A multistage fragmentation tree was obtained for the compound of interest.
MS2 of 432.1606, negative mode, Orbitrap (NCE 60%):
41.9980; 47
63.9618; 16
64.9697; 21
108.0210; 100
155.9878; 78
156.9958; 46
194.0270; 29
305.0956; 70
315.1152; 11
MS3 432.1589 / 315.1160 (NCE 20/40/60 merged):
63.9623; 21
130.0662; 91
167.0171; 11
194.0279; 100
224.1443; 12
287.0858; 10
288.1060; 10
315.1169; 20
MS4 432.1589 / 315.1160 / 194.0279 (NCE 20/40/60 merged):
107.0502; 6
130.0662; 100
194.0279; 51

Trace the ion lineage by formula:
C21H26N3O5S-, minus C4H7NO3 gives C17H19N2O2S-, minus C8H11N gives C9H8NO2S-
{"adduct": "[M-H]-", "formula": "C21H27N3O5S", "smiles": "COc1ccc(-c2c(C)noc2NC(C)=O)cc1S(=O)(=O)NCCC1=CCCCC1", "name": "N-[4-(3-{[2-(CYCLOHEX-1-EN-1-YL)ETHYL]SULFAMOYL}-4-METHOXYPHENYL)-3-METHYL-1,2-OXAZOL-5-YL]ACETAMIDE"}
